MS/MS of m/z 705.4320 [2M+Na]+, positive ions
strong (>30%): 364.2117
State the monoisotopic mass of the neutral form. 341.2216. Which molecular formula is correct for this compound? C19H27N5O. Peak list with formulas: 364.2117 C19H27N5NaO+. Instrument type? Bruker timsTOF Pro 2. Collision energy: 20 eV. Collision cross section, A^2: 286.4.
